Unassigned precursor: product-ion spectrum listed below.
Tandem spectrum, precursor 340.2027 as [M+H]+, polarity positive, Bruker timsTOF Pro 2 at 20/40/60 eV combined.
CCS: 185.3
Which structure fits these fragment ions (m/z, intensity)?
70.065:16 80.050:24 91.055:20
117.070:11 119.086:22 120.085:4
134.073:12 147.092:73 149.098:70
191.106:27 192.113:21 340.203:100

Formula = C20H25N3O2
Smiles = COc1ccc(C)cc1C(C)NC(=O)N1CCCC1c1ccncc1
